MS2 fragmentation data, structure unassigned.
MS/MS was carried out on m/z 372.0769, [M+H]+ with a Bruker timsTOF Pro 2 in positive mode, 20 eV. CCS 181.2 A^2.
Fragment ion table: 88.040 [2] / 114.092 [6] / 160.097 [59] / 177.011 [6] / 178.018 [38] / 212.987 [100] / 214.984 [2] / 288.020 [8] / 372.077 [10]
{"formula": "C17H19Cl2NO4", "groups": "carboxylic acid; amide; benzene ring; aryl chloride", "smiles": "O=C(O)CN(C(=O)C1CC1c1ccc(Cl)cc1Cl)C1CCOCC1"}
